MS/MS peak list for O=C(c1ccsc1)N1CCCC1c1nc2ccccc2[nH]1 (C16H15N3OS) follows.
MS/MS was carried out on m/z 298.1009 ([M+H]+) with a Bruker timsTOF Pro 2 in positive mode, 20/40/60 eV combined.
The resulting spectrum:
abundant (above 30% of base peak): m/z 110.9908	156.0691	171.0926	298.1022
less abundant (5-30%): m/z 82.9957	119.0612	169.0769	229.0439
low abundance (below 5%): m/z 131.0616	132.0685	180.0485
